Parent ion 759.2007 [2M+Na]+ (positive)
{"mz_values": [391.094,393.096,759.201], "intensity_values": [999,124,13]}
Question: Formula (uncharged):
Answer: C16H20N2O6S
Question: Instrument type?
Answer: Bruker timsTOF Pro 2
Question: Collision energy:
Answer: stepped 20/40/60 eV
Question: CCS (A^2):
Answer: 256.1
